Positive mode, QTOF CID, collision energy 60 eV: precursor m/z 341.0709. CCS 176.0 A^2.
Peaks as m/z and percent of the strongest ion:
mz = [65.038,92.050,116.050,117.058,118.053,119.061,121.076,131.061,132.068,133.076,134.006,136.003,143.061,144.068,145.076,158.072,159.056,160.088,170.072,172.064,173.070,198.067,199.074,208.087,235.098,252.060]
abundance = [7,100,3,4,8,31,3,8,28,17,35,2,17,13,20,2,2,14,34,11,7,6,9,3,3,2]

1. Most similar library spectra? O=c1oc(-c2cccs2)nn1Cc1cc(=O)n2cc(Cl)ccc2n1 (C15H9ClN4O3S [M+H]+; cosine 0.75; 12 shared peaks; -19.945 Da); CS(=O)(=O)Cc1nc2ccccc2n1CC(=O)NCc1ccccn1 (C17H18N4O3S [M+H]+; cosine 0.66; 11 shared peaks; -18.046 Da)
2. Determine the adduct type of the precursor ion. [M+H]+
3. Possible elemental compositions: C16H12N4O3S (+1.8 ppm), C11H19Cl2N4O2P (+4.0 ppm), C9H17N4O6PS (+8.8 ppm); 118 CHNOPSFCl formulas within 10 ppm
4. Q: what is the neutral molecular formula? C16H12N4O3S
5. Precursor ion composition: C16H13N4O3S+
6. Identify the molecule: 3-({9-methyl-4-oxo-4H-pyrido[1,2-a]pyrimidin-2-yl}methyl)-5-(thiophen-2-yl)-2,3-dihydro-1,3,4-oxadiazol-2-one
7. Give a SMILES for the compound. Cc1cccn2c(=O)cc(Cn3nc(-c4cccs4)oc3=O)nc12
